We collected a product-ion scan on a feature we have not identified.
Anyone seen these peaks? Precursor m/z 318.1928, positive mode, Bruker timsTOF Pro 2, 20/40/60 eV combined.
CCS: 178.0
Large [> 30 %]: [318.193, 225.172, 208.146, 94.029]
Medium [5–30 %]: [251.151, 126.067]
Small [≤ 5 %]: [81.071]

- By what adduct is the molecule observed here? [M+H]+
- Identify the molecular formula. C16H23N5O2
- Write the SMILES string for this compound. Cn1nc(CC2CCCCC2NC(=O)c2cc[nH]c2)n(C)c1=O
